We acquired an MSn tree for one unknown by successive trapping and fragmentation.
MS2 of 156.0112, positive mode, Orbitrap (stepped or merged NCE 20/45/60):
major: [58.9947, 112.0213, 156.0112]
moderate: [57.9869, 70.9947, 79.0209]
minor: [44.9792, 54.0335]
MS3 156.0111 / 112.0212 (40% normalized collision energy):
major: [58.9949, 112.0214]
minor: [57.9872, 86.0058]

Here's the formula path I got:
C6H6NO2S+, minus CO2 gives C5H6NS+
- Adduct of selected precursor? [M+H-H2O]+
- Formula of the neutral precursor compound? C6H7NO3S
- Can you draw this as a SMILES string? c1nc(C(C)O)sc1C(=O)O
